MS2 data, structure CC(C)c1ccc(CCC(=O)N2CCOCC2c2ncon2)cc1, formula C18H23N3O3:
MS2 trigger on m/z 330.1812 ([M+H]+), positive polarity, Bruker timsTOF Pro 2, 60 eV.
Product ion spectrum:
peaks <- data.frame(moz = c(77.039, 79.055, 86.060, 91.055, 93.069, 103.055, 105.070, 115.055, 117.070, 118.078, 119.085, 131.086, 133.065, 133.102, 147.116),
  h = c(148, 163, 956, 337, 36, 159, 999, 148, 187, 152, 50, 55, 636, 253, 25))
